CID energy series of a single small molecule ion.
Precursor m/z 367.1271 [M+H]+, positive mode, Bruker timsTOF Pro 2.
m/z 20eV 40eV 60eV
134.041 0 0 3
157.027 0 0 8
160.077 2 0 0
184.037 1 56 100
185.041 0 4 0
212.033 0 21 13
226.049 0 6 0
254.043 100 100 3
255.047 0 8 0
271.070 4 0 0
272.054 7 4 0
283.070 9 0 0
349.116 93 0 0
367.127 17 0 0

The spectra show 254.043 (C12H7F3NO2+) as the strongest signal at low energy, with 184.037 (C9H5F3N+) taking its place at high energy.
Exercise: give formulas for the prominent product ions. 349.116 C18H16F3N2O2+, 254.043 C12H7F3NO2+, 212.033 C10H5F3NO+, 184.037 C9H5F3N+. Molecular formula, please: C18H17F3N2O3. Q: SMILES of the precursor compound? Cc1oc(-c2cccc(C(F)(F)F)c2)nc1C(=O)N1CC(O)C2(CC2)C1.
